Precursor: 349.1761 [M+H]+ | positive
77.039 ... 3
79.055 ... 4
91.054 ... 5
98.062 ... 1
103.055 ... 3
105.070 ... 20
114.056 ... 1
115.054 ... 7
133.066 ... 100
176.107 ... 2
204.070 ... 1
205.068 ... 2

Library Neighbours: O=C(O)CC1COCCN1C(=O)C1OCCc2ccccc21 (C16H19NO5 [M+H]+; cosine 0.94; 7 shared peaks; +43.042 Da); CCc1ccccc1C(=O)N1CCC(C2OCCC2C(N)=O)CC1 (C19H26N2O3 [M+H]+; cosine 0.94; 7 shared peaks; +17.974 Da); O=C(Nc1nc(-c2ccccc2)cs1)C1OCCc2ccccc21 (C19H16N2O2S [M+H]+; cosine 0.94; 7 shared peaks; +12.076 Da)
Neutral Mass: 348.1685
Candidate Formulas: C18H24N2O5 (+0.9 ppm), C21H29ClS (+2.8 ppm), C18H27ClF2O2 (+5.9 ppm), C16H23F3N2O3 (+7.9 ppm); 55 CHNOPSFCl formulas within 10 ppm
Formula: C18H24N2O5
Diagnostic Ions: 91.054 = benzyl/tropylium, 77.039 = phenyl
Smiles: CCc1ccccc1C(=O)N1CCOC(CN(CC(=O)O)C(C)=O)C1
Instrument: Bruker timsTOF Pro 2
Collision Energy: 40 eV
Ccs: 179.2
